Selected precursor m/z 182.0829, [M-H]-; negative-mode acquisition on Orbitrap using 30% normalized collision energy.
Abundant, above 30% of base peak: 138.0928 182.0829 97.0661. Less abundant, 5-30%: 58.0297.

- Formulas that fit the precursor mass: C6H14FNO4 (-2.8 ppm), C9H13NO3 (+3.5 ppm), C7H15F2NS (+4.6 ppm)
- MolecularFormula: C9H13NO3
- Formula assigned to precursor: C9H12NO3-
- Label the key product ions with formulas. 138.0928 C8H12NO-; 97.0661 C6H9O-; 58.0297 C2H4NO-
- Which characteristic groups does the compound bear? carboxylic acid; lactam
- Proposed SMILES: O=C1CC2CCC(C(=O)O)CC2N1
